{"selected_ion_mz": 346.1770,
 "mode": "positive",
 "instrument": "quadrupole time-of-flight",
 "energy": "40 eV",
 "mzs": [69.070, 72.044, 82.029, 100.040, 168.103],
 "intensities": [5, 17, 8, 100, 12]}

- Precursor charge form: [M+H]+
- Give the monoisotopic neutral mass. 345.1689
- Annotate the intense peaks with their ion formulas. 82.029 C4H4NO+; 72.044 C3H6NO+; 69.070 C5H9+
- How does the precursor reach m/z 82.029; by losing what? C14H20N2O3
- Elemental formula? C18H23N3O4
- Total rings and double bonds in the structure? 9
- Annotated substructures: amide, methoxy, benzene ring
- Resolved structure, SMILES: COc1ccc(-c2noc(CCC(=O)NC3CCCC3)n2)cc1OC
